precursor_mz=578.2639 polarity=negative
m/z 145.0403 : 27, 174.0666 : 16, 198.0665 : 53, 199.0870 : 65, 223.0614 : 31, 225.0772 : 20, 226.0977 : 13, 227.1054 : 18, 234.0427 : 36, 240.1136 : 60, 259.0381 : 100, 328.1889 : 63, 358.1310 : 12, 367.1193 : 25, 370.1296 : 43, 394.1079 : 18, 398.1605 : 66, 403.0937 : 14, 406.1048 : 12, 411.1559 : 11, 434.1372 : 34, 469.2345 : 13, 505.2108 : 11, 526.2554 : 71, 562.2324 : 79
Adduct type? [M-H]-
Composition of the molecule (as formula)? C30H38ClN7O3
What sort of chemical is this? Benzenoids > Benzene and substituted derivatives
Predicted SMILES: CNC(=O)c1ccccc1Nc1nc(Nc2ccc3c(c2OC)CCCC(N2CCN(CCO)CC2)C3)ncc1Cl
MS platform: Orbitrap ID-X
CE: NCE 60%
